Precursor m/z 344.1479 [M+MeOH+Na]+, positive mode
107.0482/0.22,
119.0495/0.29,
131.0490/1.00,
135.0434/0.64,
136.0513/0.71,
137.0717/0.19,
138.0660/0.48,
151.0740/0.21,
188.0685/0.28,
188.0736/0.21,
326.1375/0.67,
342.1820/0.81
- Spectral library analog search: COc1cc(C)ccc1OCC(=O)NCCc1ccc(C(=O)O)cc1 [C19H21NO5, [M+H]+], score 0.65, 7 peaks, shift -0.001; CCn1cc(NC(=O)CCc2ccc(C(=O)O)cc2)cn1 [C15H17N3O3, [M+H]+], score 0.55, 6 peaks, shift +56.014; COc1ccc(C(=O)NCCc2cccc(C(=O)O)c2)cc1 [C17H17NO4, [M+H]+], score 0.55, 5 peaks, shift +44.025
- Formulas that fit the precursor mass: C9H19N7O2S (+1.3 ppm), C8H21ClFN5O3 (+2.7 ppm), C16H19NO4 (+3.7 ppm); 23 CHNOPSFCl formulas within 10 ppm
- Which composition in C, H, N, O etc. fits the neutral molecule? C16H19NO4
- Which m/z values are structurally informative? 107.0482 = hydroxybenzyl
- Count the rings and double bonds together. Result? 8
- Which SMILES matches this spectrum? C1CCc2ccc(OCC(=O)N3CCCC3C(=O)O)cc21
- Instrument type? Bruker timsTOF Pro 2
- Collision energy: stepped 20/40/60 eV
- CCS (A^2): 178.1
